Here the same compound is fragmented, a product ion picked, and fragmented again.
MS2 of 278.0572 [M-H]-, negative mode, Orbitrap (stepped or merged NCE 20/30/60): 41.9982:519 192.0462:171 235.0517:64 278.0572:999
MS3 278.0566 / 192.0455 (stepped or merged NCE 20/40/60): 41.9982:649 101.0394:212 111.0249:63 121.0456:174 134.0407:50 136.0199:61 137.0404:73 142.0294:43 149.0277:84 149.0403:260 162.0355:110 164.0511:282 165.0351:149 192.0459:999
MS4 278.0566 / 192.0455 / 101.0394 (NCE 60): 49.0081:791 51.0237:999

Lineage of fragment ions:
C12H9FN3O4-, minus C2H2N2O2 gives C10H7FNO2-, minus C2H2FNO2 gives C8H5-
MolecularFormula:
C12H10FN3O4
Output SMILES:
NC(=O)C1CC2(NC(=O)NC2=O)c2cc(F)ccc2O1
Identity:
Fidarestat
